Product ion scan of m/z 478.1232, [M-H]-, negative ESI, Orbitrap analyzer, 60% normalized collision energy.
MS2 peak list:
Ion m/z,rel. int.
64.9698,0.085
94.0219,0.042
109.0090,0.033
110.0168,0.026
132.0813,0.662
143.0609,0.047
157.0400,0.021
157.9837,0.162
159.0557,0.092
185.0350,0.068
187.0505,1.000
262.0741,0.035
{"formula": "C25H22FN3O4S", "smiles": "CC1Cc2ccccc2N1S(=O)(=O)c1ccc(F)c(C(=O)Nc2ccc3c(c2)CCC(=O)N3)c1"}
